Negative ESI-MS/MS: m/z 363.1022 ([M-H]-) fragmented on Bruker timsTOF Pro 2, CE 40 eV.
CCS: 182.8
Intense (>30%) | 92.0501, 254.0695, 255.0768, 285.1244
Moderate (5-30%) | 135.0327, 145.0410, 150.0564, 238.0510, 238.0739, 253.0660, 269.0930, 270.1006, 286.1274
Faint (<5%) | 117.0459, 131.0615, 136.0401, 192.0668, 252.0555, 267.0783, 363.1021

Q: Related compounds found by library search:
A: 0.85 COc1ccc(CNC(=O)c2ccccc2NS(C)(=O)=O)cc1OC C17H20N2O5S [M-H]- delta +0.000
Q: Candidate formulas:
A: C17H20N2O5S (+0.5 ppm), C12H23F3N2O3S2 (-2.0 ppm), C13H27F2O3PS2 (-3.4 ppm); 122 CHNOPSFCl formulas within 10 ppm
Q: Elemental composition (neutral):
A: C17H20N2O5S
Q: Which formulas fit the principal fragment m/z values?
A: 285.1244 C16H17N2O3-, 270.1006 C15H14N2O3-, 269.0930 C15H13N2O3-, 145.0410 C8H5N2O-, 92.0501 C6H6N-
Q: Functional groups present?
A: amide, methoxy, aniline nitrogen, sulfonamide, benzene ring
Q: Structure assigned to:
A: N-[(2,5-dimethoxyphenyl)methyl]-2-methanesulfonamidobenzamide
Q: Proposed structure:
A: COc1ccc(OC)c(CNC(=O)c2ccccc2NS(C)(=O)=O)c1
